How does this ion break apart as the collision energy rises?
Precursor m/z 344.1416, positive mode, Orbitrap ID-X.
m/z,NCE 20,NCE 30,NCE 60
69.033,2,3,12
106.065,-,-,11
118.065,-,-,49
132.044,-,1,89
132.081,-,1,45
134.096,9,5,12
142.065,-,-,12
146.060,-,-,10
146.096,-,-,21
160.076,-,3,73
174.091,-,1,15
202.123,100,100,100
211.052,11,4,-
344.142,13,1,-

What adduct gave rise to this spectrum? [M+H]+
Note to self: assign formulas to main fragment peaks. 211.052 C11H12ClO2+, 202.123 C13H16NO+, 174.091 C11H12NO+, 160.076 C10H10NO+, 146.096 C10H12N+, 146.060 C9H8NO+, 142.065 C10H8N+, 134.096 C9H12N+
Elemental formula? C20H22ClNO2
Structure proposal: c1ccc2c(c1)N(C(=O)CCCOc1ccc(Cl)cc1C)CCC2
Identify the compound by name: 4-(4-Chloro-2-methyl-phenoxy)-1-(3,4-dihydro-2H-quinolin-1-yl)-butan-1-one
